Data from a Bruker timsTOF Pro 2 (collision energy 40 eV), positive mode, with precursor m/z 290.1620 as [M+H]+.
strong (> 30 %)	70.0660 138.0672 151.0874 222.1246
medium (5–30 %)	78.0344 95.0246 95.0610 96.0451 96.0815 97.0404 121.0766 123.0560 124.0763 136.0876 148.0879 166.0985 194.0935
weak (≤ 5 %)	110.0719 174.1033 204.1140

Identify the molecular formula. C14H19N5O2. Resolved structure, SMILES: CCc1nc(C2CCCN2C(=O)CCn2ccnc2)no1. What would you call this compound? 1-[2-(5-ethyl-1,2,4-oxadiazol-3-yl)pyrrolidin-1-yl]-3-(1H-imidazol-1-yl)propan-1-one.
